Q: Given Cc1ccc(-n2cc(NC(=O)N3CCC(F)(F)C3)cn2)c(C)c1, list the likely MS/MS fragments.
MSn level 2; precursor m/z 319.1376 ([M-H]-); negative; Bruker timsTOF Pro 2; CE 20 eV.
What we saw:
```
Peak: 86.0412 / 3 "C4H5FN-"
Peak: 185.0720 / 21 "C11H9N2O-"
Peak: 212.0829 / 34 "C12H10N3O-"
Peak: 279.1258 / 3 "C16H15N4O-"
Peak: 299.1314 / 100 "C16H16FN4O-"
Peak: 319.1385 / 30 "C16H17F2N4O-"
```
Collision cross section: 182.9
